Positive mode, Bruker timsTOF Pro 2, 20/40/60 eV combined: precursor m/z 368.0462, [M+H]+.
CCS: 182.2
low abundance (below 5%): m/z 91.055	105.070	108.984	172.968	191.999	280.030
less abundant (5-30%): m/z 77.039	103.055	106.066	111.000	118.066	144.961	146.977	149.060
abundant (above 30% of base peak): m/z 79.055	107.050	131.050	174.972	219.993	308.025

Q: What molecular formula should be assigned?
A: C17H15Cl2NO4
Q: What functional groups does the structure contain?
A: carboxylic acid, amide, benzene ring, aryl chloride
Q: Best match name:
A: 3-[2-(2,4-dichlorophenoxy)acetamido]-3-phenylpropanoic acid
Q: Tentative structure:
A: O=C(O)CC(NC(=O)COc1ccc(Cl)cc1Cl)c1ccccc1
